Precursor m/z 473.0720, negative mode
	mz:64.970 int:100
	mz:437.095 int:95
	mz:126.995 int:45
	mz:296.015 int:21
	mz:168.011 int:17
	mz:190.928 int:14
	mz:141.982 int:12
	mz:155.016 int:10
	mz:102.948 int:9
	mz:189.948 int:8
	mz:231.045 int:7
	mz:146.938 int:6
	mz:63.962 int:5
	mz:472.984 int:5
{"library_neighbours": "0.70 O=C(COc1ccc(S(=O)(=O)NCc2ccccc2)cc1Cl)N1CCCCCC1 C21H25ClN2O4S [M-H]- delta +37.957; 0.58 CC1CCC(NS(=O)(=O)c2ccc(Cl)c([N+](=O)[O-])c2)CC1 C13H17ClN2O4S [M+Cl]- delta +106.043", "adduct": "[M+Cl]-", "formula": "C20H23ClN2O5S", "groups": "amide, sulfonamide, benzene ring, aryl chloride", "smiles": "O=C(COc1ccc(S(=O)(=O)NCc2ccccc2)cc1Cl)NCC1CCCO1", "instrument": "Orbitrap ID-X", "collision_energy": "merged NCE 15/20/60"}
